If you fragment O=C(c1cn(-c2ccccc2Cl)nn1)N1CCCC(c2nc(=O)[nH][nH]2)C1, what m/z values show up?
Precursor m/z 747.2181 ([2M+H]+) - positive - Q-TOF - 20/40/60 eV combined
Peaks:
374.113 : 100 "C16H17ClN7O2+", 180.022 : 16
193.017 : 16, 165.022 : 6
169.109 : 6 "C7H13N4O+", 178.005 : 5
167.092 : 5 "C7H11N4O+", 195.032 : 4
193.073 : 4, 192.058 : 4
CCS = 258.0
